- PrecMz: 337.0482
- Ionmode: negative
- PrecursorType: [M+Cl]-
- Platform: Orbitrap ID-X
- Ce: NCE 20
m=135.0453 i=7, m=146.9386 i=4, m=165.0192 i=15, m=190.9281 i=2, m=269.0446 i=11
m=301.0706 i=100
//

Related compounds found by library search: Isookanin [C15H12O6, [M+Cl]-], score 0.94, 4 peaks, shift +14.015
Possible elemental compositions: C11H21Cl2FN2S (+0.5 ppm), C16H14O6 (-0.8 ppm), C12H10F4N4O (-0.9 ppm), C17H18OS2 (-3.7 ppm); 31 CHNOPSFCl formulas within 5 ppm
What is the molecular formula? C16H14O6
What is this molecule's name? Blumeatin
Assigned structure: COc1cc(O)c2c(c1)OC(c1cc(O)cc(O)c1)CC2=O
